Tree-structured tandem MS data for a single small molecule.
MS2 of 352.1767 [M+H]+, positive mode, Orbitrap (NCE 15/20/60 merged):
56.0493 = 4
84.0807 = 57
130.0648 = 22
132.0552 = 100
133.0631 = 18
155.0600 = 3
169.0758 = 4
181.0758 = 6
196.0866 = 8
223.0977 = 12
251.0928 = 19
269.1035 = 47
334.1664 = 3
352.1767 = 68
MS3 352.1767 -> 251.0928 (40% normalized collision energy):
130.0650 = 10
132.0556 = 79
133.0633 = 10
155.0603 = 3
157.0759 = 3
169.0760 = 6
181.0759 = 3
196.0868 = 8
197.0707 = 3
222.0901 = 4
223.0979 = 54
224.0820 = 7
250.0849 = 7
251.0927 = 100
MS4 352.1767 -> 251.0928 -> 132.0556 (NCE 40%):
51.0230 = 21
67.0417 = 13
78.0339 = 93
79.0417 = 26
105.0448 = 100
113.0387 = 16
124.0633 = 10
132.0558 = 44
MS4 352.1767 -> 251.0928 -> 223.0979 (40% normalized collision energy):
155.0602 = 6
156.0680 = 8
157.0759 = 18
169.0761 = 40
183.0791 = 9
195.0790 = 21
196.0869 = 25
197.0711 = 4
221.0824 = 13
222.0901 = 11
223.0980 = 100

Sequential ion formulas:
C19H22N5O2+ -(C5H11NO)-> C14H11N4O+ -(C7H5NO)-> C7H6N3+
C19H22N5O2+ -(C5H11NO)-> C14H11N4O+ -(CO)-> C13H11N4+
MolecularFormula:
C19H21N5O2
Candidate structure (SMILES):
O=C(c1cccc(NCc2cnc3ccnn3c2)c1)N1CCCC(O)C1
